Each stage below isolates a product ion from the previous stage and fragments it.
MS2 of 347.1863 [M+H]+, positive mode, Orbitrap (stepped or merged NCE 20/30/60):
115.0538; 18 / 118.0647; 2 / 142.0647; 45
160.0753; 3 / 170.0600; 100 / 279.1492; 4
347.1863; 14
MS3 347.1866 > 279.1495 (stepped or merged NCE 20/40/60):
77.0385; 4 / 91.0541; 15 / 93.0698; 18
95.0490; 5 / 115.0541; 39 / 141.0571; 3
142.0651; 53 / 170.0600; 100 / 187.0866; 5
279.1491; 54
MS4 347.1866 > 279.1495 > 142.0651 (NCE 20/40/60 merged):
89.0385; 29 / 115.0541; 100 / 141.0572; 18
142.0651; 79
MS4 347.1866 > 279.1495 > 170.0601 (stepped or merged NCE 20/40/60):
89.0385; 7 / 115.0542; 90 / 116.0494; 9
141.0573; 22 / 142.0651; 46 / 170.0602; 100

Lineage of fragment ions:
C21H23N4O+ -(C3H4N2)-> C18H19N2O+ -(C8H11NO)-> C10H8N+
C21H23N4O+ -(C3H4N2)-> C18H19N2O+ -(C7H11N)-> C11H8NO+
1. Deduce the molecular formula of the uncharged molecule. C21H22N4O
2. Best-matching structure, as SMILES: O=C(c1ccc(-n2cccc2)cc1)N1C2CCC1CC(n1cccn1)C2
